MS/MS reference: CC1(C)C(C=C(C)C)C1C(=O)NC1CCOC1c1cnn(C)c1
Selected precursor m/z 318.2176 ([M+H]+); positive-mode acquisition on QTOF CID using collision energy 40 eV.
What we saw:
67.0543 10 C5H7+
79.0542 15 C6H7+
81.0699 100 C6H9+
95.0860 22 C7H11+
105.0705 7 C8H9+
109.0652 18 C7H9O+
109.1018 11 C8H13+
121.0747 9 C7H9N2+
123.1172 73 C9H15+
133.0764 7 C8H9N2+
138.1028 14 C7H12N3+
150.1027 20 C8H12N3+
151.1112 10 C10H15O+
168.1135 29 C8H14N3O+
